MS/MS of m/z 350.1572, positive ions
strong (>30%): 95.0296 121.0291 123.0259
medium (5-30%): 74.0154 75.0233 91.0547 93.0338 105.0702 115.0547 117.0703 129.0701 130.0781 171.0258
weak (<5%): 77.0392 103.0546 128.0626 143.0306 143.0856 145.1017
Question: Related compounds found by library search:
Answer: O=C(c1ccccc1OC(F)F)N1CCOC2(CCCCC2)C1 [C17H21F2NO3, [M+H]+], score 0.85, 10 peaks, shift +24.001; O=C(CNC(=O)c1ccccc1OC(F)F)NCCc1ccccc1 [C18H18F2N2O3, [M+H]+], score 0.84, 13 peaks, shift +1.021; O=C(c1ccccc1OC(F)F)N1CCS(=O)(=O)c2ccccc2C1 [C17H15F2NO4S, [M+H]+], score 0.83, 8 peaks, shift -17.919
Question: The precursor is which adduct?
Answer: [M+H]+
Question: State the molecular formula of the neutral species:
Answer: C19H21F2NO3
Question: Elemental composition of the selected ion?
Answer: C19H22F2NO3+
Question: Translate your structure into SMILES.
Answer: CC(CO)(CNC(=O)c1ccccc1OC(F)F)Cc1ccccc1
Question: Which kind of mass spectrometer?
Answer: Bruker timsTOF Pro 2
Question: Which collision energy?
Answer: 60 eV
Question: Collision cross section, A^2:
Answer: 175.1
